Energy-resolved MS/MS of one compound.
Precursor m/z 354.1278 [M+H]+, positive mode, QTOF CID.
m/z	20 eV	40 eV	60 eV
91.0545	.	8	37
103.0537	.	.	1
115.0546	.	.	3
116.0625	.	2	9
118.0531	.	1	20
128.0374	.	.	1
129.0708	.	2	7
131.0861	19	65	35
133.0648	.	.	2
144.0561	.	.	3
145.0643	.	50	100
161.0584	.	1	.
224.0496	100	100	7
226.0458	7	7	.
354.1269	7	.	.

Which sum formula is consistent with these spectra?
C19H19N3O2S
Structural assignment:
CS(=O)(=O)c1ccc2ncnc(NC3CCCc4ccccc43)c2c1
